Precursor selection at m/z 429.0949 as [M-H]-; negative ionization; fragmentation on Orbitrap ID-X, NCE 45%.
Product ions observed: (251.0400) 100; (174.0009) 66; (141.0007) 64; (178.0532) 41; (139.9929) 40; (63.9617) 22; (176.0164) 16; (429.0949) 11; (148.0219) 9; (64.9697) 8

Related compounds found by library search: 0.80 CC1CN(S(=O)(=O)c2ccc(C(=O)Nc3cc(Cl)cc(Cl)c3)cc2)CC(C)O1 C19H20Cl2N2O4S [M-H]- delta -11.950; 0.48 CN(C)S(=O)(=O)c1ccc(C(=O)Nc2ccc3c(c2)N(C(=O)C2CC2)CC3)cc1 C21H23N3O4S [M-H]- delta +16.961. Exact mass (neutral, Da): 430.1021. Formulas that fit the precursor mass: C21H22N2O4S2 (+0.2 ppm), C14H19F4N4O5P (-1.7 ppm), C22H23O5PS (+4.2 ppm), C19H13F3N6O3 (+4.8 ppm); 147 CHNOPSFCl formulas within 5 ppm. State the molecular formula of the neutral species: C21H22N2O4S2. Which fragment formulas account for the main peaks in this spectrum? 178.0532 C6H12NO3S-; 174.0009 C9H4NOS-; 141.0007 C6H5O2S-; 139.9929 C6H4O2S-; 63.9617 O2S-. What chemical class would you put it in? Benzenesulfonamides. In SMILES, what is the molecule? CN(CC1CCCO1)S(=O)(=O)c1ccc(C(=O)Nc2ccc3sccc3c2)cc1.
